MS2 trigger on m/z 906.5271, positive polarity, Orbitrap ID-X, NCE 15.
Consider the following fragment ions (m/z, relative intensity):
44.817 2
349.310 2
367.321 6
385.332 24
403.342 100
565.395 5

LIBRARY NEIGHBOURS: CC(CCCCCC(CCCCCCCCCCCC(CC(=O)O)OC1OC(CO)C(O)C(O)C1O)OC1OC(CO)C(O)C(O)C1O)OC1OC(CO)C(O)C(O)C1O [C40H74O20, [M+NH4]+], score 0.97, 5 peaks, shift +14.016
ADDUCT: [M+NH4]+
FORMULA: C41H76O20
CLASS: Fatty Acyls / Fatty acyl glycosides
SMILES: C(O)C1OC(OC(C)CCCCCC(CCCCCCCCCCCC(CC(=O)OC)OC2OC(CO)C(O)C(O)C2O)OC2OC(CO)C(O)C(O)C2O)C(O)C(O)C1O
